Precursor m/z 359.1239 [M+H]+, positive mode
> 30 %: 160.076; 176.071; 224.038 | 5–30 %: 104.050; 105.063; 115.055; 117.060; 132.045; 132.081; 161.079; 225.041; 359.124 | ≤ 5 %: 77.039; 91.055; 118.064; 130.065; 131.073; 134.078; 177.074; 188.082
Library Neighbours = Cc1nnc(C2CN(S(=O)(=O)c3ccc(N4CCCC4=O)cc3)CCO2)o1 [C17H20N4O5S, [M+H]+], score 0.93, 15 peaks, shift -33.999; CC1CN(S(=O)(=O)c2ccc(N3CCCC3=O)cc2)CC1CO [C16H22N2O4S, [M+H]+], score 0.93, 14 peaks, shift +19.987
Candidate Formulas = C16H20F2N2O3S (+1.0 ppm), C13H24FO8P (-7.4 ppm), C14H24ClFO7 (-7.9 ppm), C14H28ClO4PS (+8.9 ppm); 100 CHNOPSFCl formulas within 10 ppm
Formula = C16H20F2N2O3S
Fragments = 224.038 C10H10NO3S+; 160.076 C10H10NO+; 104.050 C7H6N+
Smiles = c1(N2CCCC2=O)ccc(S(=O)(=O)N2CCC(F)(F)C(C)C2)cc1
Instrument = Bruker timsTOF Pro 2
Collision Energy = stepped 20/40/60 eV
Ccs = 181.3
